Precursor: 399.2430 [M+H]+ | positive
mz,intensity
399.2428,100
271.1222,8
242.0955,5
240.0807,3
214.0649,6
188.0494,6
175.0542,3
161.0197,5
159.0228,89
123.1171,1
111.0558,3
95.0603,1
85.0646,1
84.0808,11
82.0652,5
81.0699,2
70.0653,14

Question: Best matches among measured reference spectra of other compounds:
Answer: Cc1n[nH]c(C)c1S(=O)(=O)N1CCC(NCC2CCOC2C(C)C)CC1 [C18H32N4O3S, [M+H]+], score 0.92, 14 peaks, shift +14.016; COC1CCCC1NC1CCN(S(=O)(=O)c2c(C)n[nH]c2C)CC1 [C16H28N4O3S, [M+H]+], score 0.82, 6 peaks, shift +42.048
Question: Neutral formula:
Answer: C19H34N4O3S
Question: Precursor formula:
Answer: C19H35N4O3S+
Question: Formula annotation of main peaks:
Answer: 271.1222 C11H19N4O2S+, 84.0808 C5H10N+, 70.0653 C4H8N+
Question: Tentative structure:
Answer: Cc1n[nH]c(C)c1S(=O)(=O)N1CCC(NCC2CCOC2C(C)(C)C)CC1
Question: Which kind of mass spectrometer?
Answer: Bruker timsTOF Pro 2
Question: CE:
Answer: 20/40/60 eV combined
Question: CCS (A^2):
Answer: 195.8
